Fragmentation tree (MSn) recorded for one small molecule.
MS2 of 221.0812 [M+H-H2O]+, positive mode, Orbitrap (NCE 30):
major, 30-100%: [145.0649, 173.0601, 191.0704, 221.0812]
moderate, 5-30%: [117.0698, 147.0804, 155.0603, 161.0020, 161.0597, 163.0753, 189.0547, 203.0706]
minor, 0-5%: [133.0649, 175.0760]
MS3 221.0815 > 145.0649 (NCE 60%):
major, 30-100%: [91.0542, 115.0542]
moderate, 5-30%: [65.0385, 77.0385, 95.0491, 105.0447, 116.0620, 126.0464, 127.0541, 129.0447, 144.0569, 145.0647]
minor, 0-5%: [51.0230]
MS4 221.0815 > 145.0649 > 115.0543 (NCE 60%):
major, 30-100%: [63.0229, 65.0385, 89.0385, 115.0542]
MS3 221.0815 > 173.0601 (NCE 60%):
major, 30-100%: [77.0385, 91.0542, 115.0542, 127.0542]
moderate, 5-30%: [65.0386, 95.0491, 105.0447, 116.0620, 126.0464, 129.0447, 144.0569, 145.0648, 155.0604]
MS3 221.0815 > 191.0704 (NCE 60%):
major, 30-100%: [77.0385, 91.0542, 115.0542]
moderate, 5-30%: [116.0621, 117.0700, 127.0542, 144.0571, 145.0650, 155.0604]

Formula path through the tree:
C12H13O4+ -(C2H4O3)-> C10H9O+ -(CH2O)-> C9H7+
C12H13O4+ -(CH4O2)-> C11H9O2+
C12H13O4+ -(CH2O)-> C11H11O3+
- Which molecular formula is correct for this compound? C12H14O5
- SMILES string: COc1cc2c(c(O)c1CO)C(=O)CCC2O
